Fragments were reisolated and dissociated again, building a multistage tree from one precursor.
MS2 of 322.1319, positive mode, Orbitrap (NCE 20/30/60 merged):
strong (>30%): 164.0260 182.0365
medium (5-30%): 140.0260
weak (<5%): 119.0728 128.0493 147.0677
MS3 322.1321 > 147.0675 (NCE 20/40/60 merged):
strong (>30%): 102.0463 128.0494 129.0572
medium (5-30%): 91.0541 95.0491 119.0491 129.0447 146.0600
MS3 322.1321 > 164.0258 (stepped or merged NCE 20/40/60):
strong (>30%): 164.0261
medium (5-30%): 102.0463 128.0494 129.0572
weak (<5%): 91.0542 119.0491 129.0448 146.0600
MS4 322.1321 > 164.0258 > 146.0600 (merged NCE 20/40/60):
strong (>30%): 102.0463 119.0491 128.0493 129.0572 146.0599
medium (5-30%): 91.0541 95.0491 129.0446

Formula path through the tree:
C16H21ClN3O2+ -(C7H14N2O2)-> C9H7ClN+
ADDUCT	[M+H]+
FORMULA	C16H20ClN3O2
SMILES	CCNc1ccc(Cl)cc1C(=O)N1CCN(C2CC2)C(=O)C1
